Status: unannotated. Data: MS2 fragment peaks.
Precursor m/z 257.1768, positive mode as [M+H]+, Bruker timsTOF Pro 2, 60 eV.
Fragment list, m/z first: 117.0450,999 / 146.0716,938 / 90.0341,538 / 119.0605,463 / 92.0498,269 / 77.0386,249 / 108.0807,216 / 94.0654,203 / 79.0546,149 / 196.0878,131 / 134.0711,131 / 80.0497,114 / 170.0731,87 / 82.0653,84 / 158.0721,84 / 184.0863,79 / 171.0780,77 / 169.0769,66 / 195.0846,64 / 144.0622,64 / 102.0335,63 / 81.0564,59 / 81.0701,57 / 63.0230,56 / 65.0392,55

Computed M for [M+H]+: 257.1768 - 1.0073 = 256.1695
Within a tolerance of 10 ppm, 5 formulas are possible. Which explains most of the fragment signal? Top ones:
C12H21FN4O -1.6 ppm, 33%
C15H20N4 +2.8 ppm, 95%
C14H25ClN2 -4.3 ppm, 39%
C9H22F2N4O2 -6.1 ppm, 1%
C14H24O4 +8.1 ppm, 5%
The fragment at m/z 134.0711 argues against C14H25ClN2, since only C15H20N4 gives a fit, namely C7H8N3+.
Fragment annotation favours C15H20N4, with a +2.8 ppm error and RDBE of 8.
Assigned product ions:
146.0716 C8H8N3+, loss of C7H13N
119.0605 C7H7N2+, loss of C8H14N2
117.0450 C7H5N2+, loss of C8H16N2
108.0807 C7H10N+, loss of C8H11N3
92.0498 C6H6N+, loss of C9H15N3
90.0341 C6H4N+, loss of C9H17N3
77.0386 C6H5+, loss of C9H16N4
Matched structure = rac-2-[(3aR,7aR)-5-methyl-octahydro-1H-pyrrolo[3,4-c]pyridin-2-yl]-4-methylpyridine-3-carbonitrile, C15H20N4, Cc1ccnc(N2CC3CCN(C)CC3C2)c1C#N
